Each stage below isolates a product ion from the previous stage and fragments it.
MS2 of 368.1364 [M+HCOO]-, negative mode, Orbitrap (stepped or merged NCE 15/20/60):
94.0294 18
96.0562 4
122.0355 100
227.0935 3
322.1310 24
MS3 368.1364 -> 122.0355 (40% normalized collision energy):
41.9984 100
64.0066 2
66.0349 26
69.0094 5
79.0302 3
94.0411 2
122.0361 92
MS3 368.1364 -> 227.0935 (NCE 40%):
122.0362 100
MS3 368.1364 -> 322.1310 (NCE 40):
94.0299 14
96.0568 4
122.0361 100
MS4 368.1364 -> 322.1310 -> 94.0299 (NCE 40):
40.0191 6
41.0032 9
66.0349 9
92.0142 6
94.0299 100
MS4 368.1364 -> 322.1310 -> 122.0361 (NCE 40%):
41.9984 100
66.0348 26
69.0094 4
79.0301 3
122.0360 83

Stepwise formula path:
C18H18N5O4- -(C13H14N2O3)-> C5H4N3O-
C18H18N5O4- -(C6H7NO3)-> C12H11N4O-
C18H18N5O4- -(CH2O2)-> C17H16N5O2- -(C12H12N4O)-> C5H4NO-
C18H18N5O4- -(CH2O2)-> C17H16N5O2- -(C12H12N2O)-> C5H4N3O-
Formula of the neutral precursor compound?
C17H17N5O2
Structure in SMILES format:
Cc1cn[nH]c1NC(=O)Nc1ccc(Cn2ccccc2=O)cc1
